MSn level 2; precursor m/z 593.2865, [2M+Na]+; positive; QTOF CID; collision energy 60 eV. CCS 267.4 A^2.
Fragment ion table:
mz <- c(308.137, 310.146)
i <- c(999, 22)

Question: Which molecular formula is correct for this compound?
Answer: C16H19N3O2
Question: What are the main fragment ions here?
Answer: 308.137 C16H19N3NaO2+
Question: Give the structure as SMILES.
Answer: Cc1cc(NC(=O)CNc2cccc3c2CCCC3)no1
Question: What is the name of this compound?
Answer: N-(5-methyl-1,2-oxazol-3-yl)-2-[(5,6,7,8-tetrahydronaphthalen-1-yl)amino]acetamide
